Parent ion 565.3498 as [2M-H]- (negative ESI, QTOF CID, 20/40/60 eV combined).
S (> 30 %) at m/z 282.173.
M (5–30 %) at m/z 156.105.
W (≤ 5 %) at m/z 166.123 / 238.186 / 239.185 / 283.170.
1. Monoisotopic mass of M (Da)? 283.1784
2. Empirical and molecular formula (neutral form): C15H25NO4
3. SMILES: CC(OCC1CC1)C(=O)N1CCCCC1CCC(=O)O
